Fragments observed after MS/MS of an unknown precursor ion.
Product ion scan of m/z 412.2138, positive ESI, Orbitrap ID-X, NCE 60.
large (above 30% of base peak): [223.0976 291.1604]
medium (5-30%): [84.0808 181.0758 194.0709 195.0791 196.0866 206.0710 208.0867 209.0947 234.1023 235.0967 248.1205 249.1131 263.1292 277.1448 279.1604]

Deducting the [M+H]+ adduct from the precursor gives 412.2138 - 1.0073 = 411.2065 Da.
Accurate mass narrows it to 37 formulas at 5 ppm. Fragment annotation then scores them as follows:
C14H27F6N5O2 -0.9 ppm, 80%
C22H26FN5O2 -1.3 ppm, 100%
C25H25N5O +1.5 ppm, 100%
Tied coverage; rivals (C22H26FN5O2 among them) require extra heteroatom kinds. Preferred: C25H25N5O, +1.5 ppm, RDBE 16.
Here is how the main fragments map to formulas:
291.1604 C18H19N4+, loss of C7H7NO
279.1604 C17H19N4+, loss of C8H7NO
263.1292 C16H15N4+, loss of C9H11NO
249.1131 C15H13N4+, loss of C10H13NO
223.0976 C13H11N4+, loss of C12H15NO
209.0947 C13H11N3+, loss of C12H15N2O
208.0867 C13H10N3+, loss of C12H16N2O
206.0710 C13H8N3+, loss of C12H18N2O
195.0791 C12H9N3+, loss of C13H17N2O
Interpreted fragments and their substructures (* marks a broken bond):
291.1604 *Cn1cc(-c2ccccc2)c2ncnc(N3CCCCC3)c21
279.1604 *n1cc(-c2ccccc2)c2ncnc(N3CCCCC3)c21
209.0947 *Cn1cc(-c2ccccc2)c2ncnc(*)c21
208.0867 *Cn1cc(-c2ccccc2)c2ncnc(*)c21
It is N-PHENYL-2-[7-PHENYL-4-(PIPERIDIN-1-YL)-5H-PYRROLO[3,2-D]PYRIMIDIN-5-YL]ACETAMIDE, C25H25N5O; SMILES string O=C(Cn1cc(-c2ccccc2)c2ncnc(N3CCCCC3)c21)Nc1ccccc1.
